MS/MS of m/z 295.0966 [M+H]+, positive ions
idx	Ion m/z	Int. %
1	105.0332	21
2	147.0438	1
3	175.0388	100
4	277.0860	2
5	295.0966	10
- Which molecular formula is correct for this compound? C18H14O4
- Connectivity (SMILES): COc1c(C(=O)CC(=O)c2ccccc2)ccc2occc12
- What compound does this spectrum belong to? Pongamol
- Known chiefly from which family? Fabaceae
- MS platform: Orbitrap ID-X
- CE: NCE 20
